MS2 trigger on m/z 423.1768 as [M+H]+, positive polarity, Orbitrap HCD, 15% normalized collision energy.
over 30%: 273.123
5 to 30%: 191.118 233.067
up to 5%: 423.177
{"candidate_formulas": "C21H22N6O4 (-1.7 ppm), C19H31ClO8 (-2.9 ppm), C15H28Cl2N8O2 (-4.0 ppm); 87 CHNOPSFCl formulas within 5 ppm", "formula": "C21H22N6O4", "fragments": "273.123 C15H17N2O3+; 233.067 C10H9N4O3+; 191.118 C11H15N2O+", "smiles": "Cc1ccc(N2CCN(C(=O)CCC(=O)Nc3ccc4[nH]c(=O)[nH]c4n3)CC2=O)cc1"}
